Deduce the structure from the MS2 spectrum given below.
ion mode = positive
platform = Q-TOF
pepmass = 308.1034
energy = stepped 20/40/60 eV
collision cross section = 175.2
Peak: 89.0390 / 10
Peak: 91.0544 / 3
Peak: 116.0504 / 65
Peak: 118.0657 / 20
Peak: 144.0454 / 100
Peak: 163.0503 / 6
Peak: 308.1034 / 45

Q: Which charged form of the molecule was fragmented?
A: [M+H]+
Q: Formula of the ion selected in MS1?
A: C17H14N3O3+
Q: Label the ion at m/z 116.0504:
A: C8H6N+
Q: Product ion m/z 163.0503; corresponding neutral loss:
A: C9H7NO
Q: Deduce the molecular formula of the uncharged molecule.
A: C17H13N3O3
Q: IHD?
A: 13
Q: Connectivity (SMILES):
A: Cn1c(=O)oc2cc(NC(=O)c3ccc4cc[nH]c4c3)ccc21
